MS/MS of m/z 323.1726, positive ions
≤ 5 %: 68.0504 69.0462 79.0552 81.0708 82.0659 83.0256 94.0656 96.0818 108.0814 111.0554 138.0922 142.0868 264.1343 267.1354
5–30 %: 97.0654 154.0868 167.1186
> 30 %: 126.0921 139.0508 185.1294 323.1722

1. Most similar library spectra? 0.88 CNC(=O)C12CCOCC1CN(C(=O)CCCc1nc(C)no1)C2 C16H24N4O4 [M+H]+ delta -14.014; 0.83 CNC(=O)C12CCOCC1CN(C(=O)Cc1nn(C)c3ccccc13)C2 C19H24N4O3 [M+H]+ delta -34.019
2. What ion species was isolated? [M+H]+
3. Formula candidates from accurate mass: C14H27ClN2O4 (-1.9 ppm), C15H22N4O4 (+3.8 ppm), C13H24F2N4OS (+4.5 ppm), C15H22F4N2O (-4.7 ppm); 29 CHNOPSFCl formulas within 10 ppm
4. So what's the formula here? C15H22N4O4
5. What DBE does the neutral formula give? 7
6. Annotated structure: CNC(=O)C12CCOCC1CN(C(=O)CCc1nc(C)no1)C2
7. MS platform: Bruker timsTOF Pro 2
8. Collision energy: 20/40/60 eV combined
